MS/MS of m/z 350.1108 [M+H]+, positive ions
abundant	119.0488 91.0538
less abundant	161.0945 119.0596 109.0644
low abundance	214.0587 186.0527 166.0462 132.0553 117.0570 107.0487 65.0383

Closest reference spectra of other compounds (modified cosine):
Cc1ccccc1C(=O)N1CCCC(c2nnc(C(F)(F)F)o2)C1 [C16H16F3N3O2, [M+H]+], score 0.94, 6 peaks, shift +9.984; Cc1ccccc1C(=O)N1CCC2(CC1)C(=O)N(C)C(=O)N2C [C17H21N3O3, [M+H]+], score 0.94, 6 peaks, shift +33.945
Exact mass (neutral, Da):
349.1038
Based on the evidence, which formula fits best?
C17H14F3N3O2
What's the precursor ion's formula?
C17H15F3N3O2+
Which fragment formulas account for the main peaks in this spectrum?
132.0553 C7H6N3+; 119.0488 C8H7O+; 91.0538 C7H7+
Which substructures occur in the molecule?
amide, alcohol, benzene ring, pyridine, trifluoromethyl
Candidate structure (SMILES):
c1cc(C2=NN(C(=O)c3cccc(C)c3)C(O)(C(F)(F)F)C2)ccn1
MS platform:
Orbitrap ID-X
Which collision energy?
60% (normalized)
